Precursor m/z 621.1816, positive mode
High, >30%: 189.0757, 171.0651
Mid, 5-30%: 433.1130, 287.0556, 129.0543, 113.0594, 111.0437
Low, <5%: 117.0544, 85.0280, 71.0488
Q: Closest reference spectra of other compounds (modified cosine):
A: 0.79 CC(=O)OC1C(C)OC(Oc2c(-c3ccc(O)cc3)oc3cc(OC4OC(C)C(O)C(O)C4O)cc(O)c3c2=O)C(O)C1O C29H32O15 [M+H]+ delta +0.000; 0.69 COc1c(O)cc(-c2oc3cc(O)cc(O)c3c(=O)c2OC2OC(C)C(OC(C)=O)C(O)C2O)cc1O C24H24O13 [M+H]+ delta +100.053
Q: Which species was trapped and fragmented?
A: [M+H]+
Q: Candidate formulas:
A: C29H32O15 (+0.3 ppm), C22H35ClF2N4O10S (+2.1 ppm), C24H41ClO12S2 (+2.5 ppm), C30H32F3N2O5PS (+3.5 ppm); 502 CHNOPSFCl formulas within 5 ppm
Q: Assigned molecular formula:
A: C29H32O15
Q: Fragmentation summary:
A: 433.1130 C21H21O10+, 189.0757 C8H13O5+, 171.0651 C8H11O4+, 129.0543 C6H9O3+, 111.0437 C6H7O2+
Q: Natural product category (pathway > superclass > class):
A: Shikimates and Phenylpropanoids / Flavonoids / Flavonols
Q: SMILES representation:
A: CC(=O)OC1C(O)C(C)OC(Oc2c(-c3ccc(O)cc3)oc3cc(OC4OC(C)C(O)C(O)C4O)cc(O)c3c2=O)C1O
Q: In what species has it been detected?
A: Psacalium megaphyllum
Q: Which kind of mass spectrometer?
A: Orbitrap ID-X
Q: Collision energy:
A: NCE 15
